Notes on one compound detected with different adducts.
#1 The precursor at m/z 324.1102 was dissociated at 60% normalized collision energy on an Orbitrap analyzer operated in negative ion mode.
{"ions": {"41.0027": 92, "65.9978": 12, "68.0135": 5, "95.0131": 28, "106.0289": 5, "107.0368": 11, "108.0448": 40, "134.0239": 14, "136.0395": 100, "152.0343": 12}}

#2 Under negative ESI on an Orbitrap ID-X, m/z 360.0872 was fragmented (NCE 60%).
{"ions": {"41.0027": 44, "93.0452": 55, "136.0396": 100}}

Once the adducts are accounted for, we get 325.1175 from 324.1102 as [M-H]-, 325.1178 from 360.0872 as [M+Cl]-.
1. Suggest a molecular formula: C16H15N5O3
2. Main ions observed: from the [M+Cl]- precursor, 41.0027 C2HO-
3. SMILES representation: O=C(CCNc1cnc2cnccn12)Nc1ccc2c(c1)OCO2
4. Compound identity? N-(2H-1,3-BENZODIOXOL-5-YL)-3-({IMIDAZO[1,2-A]PYRAZIN-3-YL}AMINO)PROPANAMIDE
